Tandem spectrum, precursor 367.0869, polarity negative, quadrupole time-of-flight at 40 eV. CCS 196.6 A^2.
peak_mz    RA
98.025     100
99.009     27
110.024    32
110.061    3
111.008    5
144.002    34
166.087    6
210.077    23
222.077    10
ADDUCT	[M-H]-
FORMULA	C17H18ClFN2O4
FRAGMENTS	144.002 C6H4ClFN-; 110.024 C5H4NO2-; 98.025 C4H4NO2-
GROUPS	carboxylic acid; amide; lactam; benzene ring; aryl fluoride; aryl chloride
SMILES	O=C(O)CC1CC(NC(=O)C2CC(=O)N(c3ccc(Cl)c(F)c3)C2)C1
